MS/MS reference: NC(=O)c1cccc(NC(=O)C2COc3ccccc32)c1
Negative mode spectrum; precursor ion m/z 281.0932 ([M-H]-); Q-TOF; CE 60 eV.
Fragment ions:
77.0398 19
92.0505 2
93.0344 13
105.0351 11
117.0335 13
119.0497 45
133.0294 100
CCS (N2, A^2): 168.8
